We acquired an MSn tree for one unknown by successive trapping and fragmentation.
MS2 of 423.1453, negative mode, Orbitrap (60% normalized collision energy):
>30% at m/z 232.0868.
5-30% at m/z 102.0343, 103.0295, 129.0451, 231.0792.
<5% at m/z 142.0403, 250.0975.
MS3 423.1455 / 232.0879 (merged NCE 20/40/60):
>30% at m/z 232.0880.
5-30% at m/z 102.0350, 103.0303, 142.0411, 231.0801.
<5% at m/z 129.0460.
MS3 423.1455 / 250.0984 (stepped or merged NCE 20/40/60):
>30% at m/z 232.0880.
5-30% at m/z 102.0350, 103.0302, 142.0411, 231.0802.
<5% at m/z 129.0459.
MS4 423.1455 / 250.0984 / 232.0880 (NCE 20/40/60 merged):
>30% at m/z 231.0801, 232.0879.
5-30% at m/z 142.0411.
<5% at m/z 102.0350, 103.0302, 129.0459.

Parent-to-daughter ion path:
C25H19N4O3-, minus C10H9NO3 gives C15H10N3-
Which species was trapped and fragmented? [M-H]-. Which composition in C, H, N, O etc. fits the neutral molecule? C25H20N4O3. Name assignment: ETHYL 3-[2-PHENYL-4-(PYRIDIN-4-YL)PYRIMIDINE-5-AMIDO]BENZOATE. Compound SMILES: CCOC(=O)c1cccc(NC(=O)c2cnc(-c3ccccc3)nc2-c2ccncc2)c1.
